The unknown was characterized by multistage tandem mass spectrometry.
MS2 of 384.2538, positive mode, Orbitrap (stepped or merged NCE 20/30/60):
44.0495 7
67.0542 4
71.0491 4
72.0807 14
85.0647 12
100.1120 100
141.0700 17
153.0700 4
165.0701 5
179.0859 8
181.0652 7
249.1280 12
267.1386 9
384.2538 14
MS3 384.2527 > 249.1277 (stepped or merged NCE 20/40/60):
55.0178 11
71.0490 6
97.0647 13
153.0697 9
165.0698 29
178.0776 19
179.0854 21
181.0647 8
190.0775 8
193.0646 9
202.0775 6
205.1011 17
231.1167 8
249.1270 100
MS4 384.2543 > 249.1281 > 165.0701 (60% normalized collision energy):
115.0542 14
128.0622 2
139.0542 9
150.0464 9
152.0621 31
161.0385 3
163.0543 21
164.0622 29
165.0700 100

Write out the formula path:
C24H34NO3+ -(C6H17NO2)-> C18H17O+ -(C5H8O)-> C13H9+
Q: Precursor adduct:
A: [M+H]+
Q: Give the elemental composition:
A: C24H33NO3
Q: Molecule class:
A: Naphthalenes
Q: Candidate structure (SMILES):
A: CCN(CC)CCOC(=O)C(Cc1cccc2ccccc12)CC1CCCO1
